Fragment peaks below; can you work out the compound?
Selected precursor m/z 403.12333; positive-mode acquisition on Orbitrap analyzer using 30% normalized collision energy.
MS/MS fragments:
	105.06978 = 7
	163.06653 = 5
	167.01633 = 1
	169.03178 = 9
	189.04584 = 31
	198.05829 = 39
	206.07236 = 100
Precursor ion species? [M+H]+. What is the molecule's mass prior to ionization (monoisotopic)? 402.1162. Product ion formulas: 206.07236 C10H9FN3O+; 198.05829 C9H12NO2S+; 189.04584 C10H6FN2O+. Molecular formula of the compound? C19H19FN4O3S. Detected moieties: amide; sulfonamide; benzene ring; pyrazole; aryl fluoride. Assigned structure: CNS(=O)(=O)c1cccc(C(C)NC(=O)c2cn[nH]c2-c2ccccc2F)c1.
